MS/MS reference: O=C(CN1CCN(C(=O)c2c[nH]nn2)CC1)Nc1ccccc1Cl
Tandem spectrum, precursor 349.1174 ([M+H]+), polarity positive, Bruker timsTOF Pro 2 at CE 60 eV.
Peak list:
big peaks (above 30% of base peak) at m/z 165.0778 [C7H9N4O+],97.0767 [C5H9N2+],96.0197 [C3H2N3O+],84.0686 [C4H8N2+],83.0606 [C4H7N2+].
mid-size peaks (5-30%) at m/z 140.0264 [C7H7ClN+],139.0620 [C5H7N4O+],99.0917 [C5H11N2+],95.0344 [C3H3N4+],82.0650 [C5H8N+],80.0492 [C5H6N+],70.0667 [C4H8N+],70.0289 [C3H4NO+],69.0452 [C3H5N2+],68.0496 [C4H6N+],68.0133 [C3H2NO+].
